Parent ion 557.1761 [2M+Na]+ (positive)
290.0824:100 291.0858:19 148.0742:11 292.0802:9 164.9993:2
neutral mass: 267.0929
formula: C13H17NO3S
fragments: 290.0824 C13H17NNaO3S+; 148.0742 C7H11NNaO+
smiles: CC(CN(C(=O)Cc1ccsc1)C1CC1)C(=O)O
instrument: Bruker timsTOF Pro 2
collision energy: 20/40/60 eV combined
ccs: 217.2
